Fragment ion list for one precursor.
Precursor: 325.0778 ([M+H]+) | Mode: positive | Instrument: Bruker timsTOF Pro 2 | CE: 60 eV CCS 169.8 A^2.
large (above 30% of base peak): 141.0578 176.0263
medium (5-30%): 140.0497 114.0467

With [M+H]+ as the ion type, we get M = 325.0778 - 1.0073 = 324.0705.
91 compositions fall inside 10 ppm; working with C15H17ClN2O2S (+1.8 ppm; RDBE 8).
Top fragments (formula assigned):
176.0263 C10H7ClN+, loss of C5H11NO2S
141.0578 C10H7N+, loss of C5H11ClNO2S
140.0497 C10H6N+, loss of C5H12ClNO2S
Explained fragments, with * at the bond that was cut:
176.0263 *Cc1c(Cl)ccc2cccnc12
141.0578 *Cc1c(*)ccc2cccnc12
140.0497 *Cc1c(*)ccc2cccnc12
Solution: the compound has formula C15H17ClN2O2S and SMILES O=S1(=O)CCCC(NCc2c(Cl)ccc3cccnc23)C1.
